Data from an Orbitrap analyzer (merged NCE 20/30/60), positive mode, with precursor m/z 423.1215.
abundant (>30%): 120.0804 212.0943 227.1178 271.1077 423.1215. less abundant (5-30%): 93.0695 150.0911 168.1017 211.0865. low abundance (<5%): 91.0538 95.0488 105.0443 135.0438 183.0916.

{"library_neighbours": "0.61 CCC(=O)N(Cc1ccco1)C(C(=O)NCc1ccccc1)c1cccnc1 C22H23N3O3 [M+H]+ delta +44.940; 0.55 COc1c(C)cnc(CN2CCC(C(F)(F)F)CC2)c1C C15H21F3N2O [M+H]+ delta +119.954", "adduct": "[M+H]+", "formula": "C22H19ClN4O3", "precursor_ion": "C22H20ClN4O3+", "groups": "methoxy, benzene ring, pyridine, aryl chloride", "smiles": "COc1c(C)cnc(Cn2cccc(-c3nc(-c4ccccc4Cl)no3)c2=O)c1C"}
